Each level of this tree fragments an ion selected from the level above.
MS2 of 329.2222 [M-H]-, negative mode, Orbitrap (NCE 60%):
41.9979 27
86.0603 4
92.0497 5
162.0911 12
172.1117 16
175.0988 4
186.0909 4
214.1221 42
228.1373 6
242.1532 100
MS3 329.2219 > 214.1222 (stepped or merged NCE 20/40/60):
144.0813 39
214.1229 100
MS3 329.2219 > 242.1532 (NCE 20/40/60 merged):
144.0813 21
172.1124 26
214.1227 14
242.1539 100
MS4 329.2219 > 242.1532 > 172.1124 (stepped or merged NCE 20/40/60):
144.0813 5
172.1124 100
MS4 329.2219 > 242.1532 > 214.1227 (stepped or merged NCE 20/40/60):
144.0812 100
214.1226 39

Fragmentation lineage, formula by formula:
C20H29N2O2- -(C6H13NO)-> C14H16NO-
C20H29N2O2- -(C4H9NO)-> C16H20NO- -(C4H6O)-> C12H14N-
C20H29N2O2- -(C4H9NO)-> C16H20NO- -(C2H4)-> C14H16NO-
From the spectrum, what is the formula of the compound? C20H30N2O2
Enter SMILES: CC(C)NC(=O)C1(c2ccc(NC(=O)C(C)C)cc2)CCCCC1
